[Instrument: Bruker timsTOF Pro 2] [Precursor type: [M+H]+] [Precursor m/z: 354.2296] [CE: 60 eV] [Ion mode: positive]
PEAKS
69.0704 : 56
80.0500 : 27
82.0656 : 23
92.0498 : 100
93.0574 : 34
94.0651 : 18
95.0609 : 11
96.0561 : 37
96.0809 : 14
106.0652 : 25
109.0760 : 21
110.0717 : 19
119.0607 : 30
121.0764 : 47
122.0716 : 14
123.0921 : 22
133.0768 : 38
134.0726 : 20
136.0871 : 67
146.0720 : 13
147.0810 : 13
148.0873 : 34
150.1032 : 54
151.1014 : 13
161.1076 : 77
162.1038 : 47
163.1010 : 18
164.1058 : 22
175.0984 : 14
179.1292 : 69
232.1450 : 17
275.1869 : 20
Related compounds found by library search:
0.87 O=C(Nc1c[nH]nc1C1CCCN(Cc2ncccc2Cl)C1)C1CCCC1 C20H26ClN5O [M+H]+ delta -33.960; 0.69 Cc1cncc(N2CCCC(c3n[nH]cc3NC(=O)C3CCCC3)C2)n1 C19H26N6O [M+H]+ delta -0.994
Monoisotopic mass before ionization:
353.2216
Molecular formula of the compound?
C20H27N5O
Identify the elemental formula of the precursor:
C20H28N5O+
What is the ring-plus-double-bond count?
10
Structure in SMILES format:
C1CCC(C(=O)Nc2c[nH]nc2C2CCCN(Cc3ccccn3)C2)C1
